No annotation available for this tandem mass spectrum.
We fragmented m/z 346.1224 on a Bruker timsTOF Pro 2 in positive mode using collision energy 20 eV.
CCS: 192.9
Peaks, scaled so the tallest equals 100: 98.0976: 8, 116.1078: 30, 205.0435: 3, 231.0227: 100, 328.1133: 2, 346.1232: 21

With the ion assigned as [M+H]+, the free molecule has mass 346.1224 - 1.0073 = 345.1151.
72 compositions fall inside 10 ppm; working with C17H19N3O3S (+1.2 ppm; RDBE 10).
Fragment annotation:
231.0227 C11H7N2O2S+, loss of C6H13NO
205.0435 C10H9N2OS+, loss of C7H11NO2
116.1078 C6H14NO+, loss of C11H6N2O2S
98.0976 C6H12N+, loss of C11H8N2O3S
Parts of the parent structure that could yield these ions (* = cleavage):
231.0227 *C(=O)c1sccc1NC(=O)c1ccncc1
205.0435 *c1sccc1NC(=O)c1ccncc1
116.1078 *NC1CCCCC1O
98.0976 *NC1CCCCC1*
Which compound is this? N-(2-{[(1S,2S)-2-hydroxycyclohexyl]carbamoyl}thiophen-3-yl)pyridine-4-carboxamide, C17H19N3O3S, SMILES O=C(Nc1ccsc1C(=O)NC1CCCCC1O)c1ccncc1.
